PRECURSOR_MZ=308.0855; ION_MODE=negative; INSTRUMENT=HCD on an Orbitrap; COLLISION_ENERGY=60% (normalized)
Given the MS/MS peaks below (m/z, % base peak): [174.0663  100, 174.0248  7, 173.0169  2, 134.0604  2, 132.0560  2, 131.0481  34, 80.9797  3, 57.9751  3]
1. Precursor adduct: [M-H]-
2. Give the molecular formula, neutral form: C17H15N3OS
3. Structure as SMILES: CC(=O)Nc1ccc(Nc2nc(-c3ccccc3)cs2)cc1
